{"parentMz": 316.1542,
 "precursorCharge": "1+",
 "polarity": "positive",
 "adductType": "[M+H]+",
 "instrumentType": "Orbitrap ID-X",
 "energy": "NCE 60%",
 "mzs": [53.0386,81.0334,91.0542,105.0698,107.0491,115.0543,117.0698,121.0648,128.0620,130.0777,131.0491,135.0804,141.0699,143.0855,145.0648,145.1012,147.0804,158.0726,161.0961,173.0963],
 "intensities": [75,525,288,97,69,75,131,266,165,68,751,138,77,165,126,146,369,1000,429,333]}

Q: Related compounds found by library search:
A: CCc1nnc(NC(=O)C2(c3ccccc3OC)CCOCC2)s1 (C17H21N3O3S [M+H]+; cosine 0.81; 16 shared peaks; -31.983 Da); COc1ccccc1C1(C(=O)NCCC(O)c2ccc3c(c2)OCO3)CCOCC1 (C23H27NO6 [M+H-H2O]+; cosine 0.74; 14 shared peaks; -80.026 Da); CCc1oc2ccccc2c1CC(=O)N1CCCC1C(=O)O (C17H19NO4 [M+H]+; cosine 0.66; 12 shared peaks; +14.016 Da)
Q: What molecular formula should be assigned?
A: C18H21NO4
Q: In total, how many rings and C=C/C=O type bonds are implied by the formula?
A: 9
Q: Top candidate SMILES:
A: c1(C2(C(=O)NCc3ccco3)CCOCC2)ccccc1OC
